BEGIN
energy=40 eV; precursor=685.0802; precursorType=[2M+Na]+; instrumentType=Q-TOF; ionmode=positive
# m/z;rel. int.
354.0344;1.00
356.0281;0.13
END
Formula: C15H13N3O2S2
Fragments: 354.0344 C15H13N3NaO2S2+
Rdbe: 11
